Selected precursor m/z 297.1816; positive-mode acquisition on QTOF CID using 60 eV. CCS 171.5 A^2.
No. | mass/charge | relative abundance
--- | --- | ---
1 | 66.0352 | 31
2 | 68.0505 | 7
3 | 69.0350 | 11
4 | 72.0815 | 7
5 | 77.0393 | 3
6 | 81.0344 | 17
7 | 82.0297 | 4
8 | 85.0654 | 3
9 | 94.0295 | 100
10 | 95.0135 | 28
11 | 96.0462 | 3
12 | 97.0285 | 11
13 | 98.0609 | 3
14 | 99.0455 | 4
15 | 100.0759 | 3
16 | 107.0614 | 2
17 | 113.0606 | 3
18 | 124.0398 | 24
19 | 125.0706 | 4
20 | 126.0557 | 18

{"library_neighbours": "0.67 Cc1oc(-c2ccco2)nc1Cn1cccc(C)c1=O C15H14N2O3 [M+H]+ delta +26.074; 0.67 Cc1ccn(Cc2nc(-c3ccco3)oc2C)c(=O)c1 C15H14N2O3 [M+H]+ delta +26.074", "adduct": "[M+H]+", "neutral_mass": "296.1736", "candidate_formulas": "C15H24N2O4 (+2.4 ppm), C13H29FN2S2 (-4.4 ppm), C9H25N6O3P (+5.9 ppm), C15H27ClF2O (+8.4 ppm); 21 CHNOPSFCl formulas within 10 ppm", "formula": "C15H24N2O4", "precursor_ion": "C15H25N2O4+", "rdbe": "5", "smiles": "COC(=O)C1(CNC(=O)C2(C(=O)N(C)C(C)C)CC2)CC1"}
